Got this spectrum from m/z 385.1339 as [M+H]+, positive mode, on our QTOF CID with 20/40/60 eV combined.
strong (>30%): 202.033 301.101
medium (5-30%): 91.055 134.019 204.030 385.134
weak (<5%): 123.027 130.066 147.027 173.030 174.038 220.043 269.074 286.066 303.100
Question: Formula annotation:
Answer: C19H20N4O3S
Question: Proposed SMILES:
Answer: COC1CC(c2nnc(C)o2)N(C(=O)c2csc(Cc3ccccc3)n2)C1
